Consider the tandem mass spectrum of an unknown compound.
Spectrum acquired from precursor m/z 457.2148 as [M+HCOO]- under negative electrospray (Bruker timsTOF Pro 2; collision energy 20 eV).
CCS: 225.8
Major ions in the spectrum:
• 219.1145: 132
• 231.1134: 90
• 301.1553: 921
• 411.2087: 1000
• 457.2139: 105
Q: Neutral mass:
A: 412.2162
Q: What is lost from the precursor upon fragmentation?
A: CH2O2 (formic acid from the adduct) to 411.2087
Q: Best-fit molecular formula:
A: C24H29FN2O3
Q: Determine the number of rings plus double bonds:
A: 11
Q: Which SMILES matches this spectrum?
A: O=C(NC1CCOC(c2ccccc2)C1)N1CCC(O)(Cc2ccc(F)cc2)CC1
Q: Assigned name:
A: 4-[(4-fluorophenyl)methyl]-4-hydroxy-N-(2-phenyloxan-4-yl)piperidine-1-carboxamide
